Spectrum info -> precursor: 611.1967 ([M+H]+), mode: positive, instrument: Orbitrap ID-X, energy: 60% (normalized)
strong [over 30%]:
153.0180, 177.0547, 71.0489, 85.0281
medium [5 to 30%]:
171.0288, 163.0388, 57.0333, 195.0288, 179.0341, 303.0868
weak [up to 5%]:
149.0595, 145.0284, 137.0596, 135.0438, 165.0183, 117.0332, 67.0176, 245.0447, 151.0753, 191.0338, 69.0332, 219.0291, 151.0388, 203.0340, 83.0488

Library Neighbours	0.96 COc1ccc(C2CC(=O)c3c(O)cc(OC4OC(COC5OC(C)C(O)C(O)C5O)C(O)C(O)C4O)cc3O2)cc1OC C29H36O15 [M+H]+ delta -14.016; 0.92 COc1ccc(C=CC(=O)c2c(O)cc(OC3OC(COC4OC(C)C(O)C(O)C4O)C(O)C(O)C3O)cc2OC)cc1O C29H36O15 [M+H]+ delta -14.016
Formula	C28H34O15
Fragments	177.0547 C10H9O3+, 171.0288 C7H7O5+, 153.0180 C7H5O4+, 85.0281 C4H5O2+, 71.0489 C4H7O+
Rdbe	12
Class	Flavonoid glycosides
Smiles	COc1ccc(C2CC(=O)c3c(O)cc(OC4OC(COC5OC(C)C(O)C(O)C5O)C(O)C(O)C4O)cc3O2)cc1O
Name	hesperidin
Reported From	Citrus reticulata, Citrus deliciosa and others
